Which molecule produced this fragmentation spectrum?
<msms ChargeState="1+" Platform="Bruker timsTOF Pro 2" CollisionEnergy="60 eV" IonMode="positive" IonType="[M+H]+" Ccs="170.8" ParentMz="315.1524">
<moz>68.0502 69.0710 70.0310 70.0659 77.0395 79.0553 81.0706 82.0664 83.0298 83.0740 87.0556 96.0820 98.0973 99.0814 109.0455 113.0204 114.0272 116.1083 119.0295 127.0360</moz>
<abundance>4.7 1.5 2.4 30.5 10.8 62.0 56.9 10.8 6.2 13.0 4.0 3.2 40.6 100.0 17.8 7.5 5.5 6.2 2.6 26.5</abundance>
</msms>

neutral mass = 314.1442
precursor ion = C15H21F2N2O3+
fragments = 127.0360 C7H5F2+, 113.0204 C6H3F2+, 99.0814 C6H11O+, 98.0973 C6H12N+, 83.0740 C5H9N+, 82.0664 C5H8N+, 81.0706 C6H9+, 70.0659 C4H8N+
formula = C15H20F2N2O3
rdbe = 6
groups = urea; benzene ring; aryl fluoride
smiles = C1COC(C(C)NC(=O)NCCOc2ccc(F)c(F)c2)C1
